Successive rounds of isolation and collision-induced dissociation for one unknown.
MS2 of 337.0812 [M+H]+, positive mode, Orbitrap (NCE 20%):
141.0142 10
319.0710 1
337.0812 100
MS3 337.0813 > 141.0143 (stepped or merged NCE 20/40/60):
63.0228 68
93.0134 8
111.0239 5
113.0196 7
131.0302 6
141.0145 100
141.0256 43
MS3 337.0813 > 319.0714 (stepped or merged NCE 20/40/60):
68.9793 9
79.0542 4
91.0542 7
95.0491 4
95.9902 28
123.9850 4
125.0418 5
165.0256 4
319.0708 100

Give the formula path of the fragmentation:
C16H15F2N2O2S+ -(C9H12N2OS)-> C7H3F2O+
C16H15F2N2O2S+ -(H2O)-> C16H13F2N2OS+
{"formula": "C16H14F2N2O2S", "smiles": "CC1(C)CC(=O)c2sc(NC(=O)c3c(F)cccc3F)nc2C1"}
